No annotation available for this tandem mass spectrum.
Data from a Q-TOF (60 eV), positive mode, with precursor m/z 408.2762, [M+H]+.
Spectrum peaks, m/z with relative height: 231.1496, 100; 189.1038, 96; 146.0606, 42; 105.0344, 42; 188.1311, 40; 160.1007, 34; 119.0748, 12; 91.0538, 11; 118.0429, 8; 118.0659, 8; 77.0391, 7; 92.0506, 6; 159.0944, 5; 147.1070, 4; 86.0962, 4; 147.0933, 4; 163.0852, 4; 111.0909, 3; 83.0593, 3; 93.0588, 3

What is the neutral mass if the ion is [M+H]+? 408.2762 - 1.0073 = 407.2689 Da.
We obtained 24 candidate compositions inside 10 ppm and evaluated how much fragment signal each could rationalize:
C24H33N5O +1.0 ppm, 96%
C21H34FN5O2 -1.8 ppm, 99%
C22H38N3O2P -3.0 ppm, 95%
C21H37N5OS -7.3 ppm, 96%
Fragment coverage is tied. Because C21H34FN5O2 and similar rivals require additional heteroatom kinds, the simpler C24H33N5O is chosen (+1.0 ppm; RDBE 11).
Fragment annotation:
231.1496 C14H19N2O+, loss of C10H15N3
189.1038 C11H13N2O+, loss of C13H21N3
188.1311 C12H16N2+, loss of C12H18N3O
146.0606 C9H8NO+, loss of C15H26N4
105.0344 C7H5O+, loss of C17H29N5; benzoyl
Formula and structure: C24H33N5O; CC(C)N1CCN(c2ccc(C(=O)N3CCN(Cc4ccncc4)CC3)cc2)CC1
